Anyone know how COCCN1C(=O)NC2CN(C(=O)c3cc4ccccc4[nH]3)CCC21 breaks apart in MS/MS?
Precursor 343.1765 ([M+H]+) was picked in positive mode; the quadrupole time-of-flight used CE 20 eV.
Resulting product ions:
114.0918	84 C6H12NO+
144.0448	496 C9H6NO+
168.1139	40 C8H14N3O+
194.0934	29 C9H12N3O2+
196.1089	25 C9H14N3O2+
200.1401	516 C9H18N3O2+
226.1193	271 C10H16N3O3+
311.1516	326 C17H19N4O2+
343.1778	999 C18H23N4O3+
Collision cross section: 173.1
